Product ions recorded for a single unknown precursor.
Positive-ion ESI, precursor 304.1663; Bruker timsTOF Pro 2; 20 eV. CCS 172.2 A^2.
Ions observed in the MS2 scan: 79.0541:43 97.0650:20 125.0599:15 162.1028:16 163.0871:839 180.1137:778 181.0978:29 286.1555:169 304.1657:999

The [M+H]+ assignment implies a neutral mass of 304.1663 - 1.0073 = 303.1590 Da.
Candidates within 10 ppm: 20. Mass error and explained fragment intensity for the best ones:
C9H21N9OS +0.2 ppm, 100%
C16H21N3O3 +2.4 ppm, 100%
C14H26NO4P -3.0 ppm, 100%
C15H26ClNO3 -3.6 ppm, 100%
Coverage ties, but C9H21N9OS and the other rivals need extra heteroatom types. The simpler C16H21N3O3 is right (+2.4 ppm; RDBE 8).
Fragments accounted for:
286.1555 C16H20N3O2+, loss of water (H2O)
180.1137 C9H14N3O+, loss of C7H8O2
163.0871 C9H11N2O+, loss of C7H11NO2
79.0541 C6H7+, loss of C10H15N3O3
Fragment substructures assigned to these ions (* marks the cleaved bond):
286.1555 *C(=O)C1CC(NC(=O)c2cc3n(n2)C(C)CCC3)C2CC12
180.1137 *NC(=O)c1cc2n(n1)C(C)CCC2
163.0871 *C(=O)c1cc2n(n1)C(C)CCC2
79.0541 *C1CC(*)C2CC12
Our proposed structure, CC1CCCc2cc(C(=O)NC3CC(C(=O)O)C4CC34)nn21, matches the formula C16H21N3O3.
